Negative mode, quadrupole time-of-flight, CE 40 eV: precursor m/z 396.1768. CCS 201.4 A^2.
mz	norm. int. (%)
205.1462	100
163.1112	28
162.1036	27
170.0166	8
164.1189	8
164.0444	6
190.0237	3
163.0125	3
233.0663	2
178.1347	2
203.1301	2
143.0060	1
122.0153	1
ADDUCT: [M-H]-
CANDIDATE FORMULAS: C17H22F3N7O (+0.7 ppm), C14H23N9O5 (+4.7 ppm), C13H29Cl2N9O (-7.9 ppm), C16H24FN7O4 (-8.3 ppm); 83 CHNOPSFCl formulas within 10 ppm
FORMULA: C17H22F3N7O
SMILES: CC1c2nnc(C3CCCC3)n2CCN1C(=O)Nc1cnn(CC(F)(F)F)c1
